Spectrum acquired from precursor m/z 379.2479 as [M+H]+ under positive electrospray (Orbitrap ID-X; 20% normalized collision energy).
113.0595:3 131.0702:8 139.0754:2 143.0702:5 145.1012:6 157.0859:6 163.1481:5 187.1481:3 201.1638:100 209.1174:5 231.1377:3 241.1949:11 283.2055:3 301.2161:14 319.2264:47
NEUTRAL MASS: 378.2406
FORMULA: C22H34O5
FRAGMENTS: 319.2264 C20H31O3+, 301.2161 C20H29O2+, 241.1949 C18H25+, 209.1174 C12H17O3+, 201.1638 C15H21+, 157.0859 C8H13O3+, 145.1012 C11H13+, 131.0702 C6H11O3+
NEUTRAL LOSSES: C2H4O2 (acetic acid) to 319.2264
CLASS: Prenol lipids / Diterpenoids
NP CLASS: Terpenoids > Diterpenoids
NAME: 17-Acetoxygrindelic acid
SMILES: C1CC(C)(C)C2CC=C(COC(C)=O)C3(CCC(C)(CC(=O)O)O3)C2(C)C1
MAIN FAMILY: Asteraceae
